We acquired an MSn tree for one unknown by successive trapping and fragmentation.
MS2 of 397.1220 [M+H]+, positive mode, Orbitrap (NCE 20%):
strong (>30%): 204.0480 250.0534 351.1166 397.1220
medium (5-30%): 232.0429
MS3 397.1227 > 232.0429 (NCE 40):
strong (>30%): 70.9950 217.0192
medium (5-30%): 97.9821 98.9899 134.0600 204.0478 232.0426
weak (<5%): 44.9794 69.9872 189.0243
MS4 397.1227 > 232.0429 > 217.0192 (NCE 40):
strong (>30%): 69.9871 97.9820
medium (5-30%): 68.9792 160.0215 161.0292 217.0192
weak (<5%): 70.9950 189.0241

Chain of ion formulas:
C21H21N2O4S+ -(C9H11NO2)-> C12H10NO2S+ -(CH3)-> C11H7NO2S+
Q: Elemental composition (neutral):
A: C21H20N2O4S
Q: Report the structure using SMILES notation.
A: C(=O)(Cc1csc(-c2ccccc2OC)n1)NC(Cc1ccccc1)C(=O)O
